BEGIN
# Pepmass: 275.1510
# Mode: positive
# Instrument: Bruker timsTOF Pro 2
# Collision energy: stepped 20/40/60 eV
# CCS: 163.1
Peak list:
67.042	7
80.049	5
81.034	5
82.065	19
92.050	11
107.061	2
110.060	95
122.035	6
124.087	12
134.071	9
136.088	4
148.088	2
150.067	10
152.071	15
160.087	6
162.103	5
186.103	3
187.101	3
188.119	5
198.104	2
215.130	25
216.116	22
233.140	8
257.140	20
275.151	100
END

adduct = [M+H]+
formula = C14H18N4O2
smiles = C1C2CN(C(C)=O)CC12C(=O)Nc1cc2n(n1)CCC2
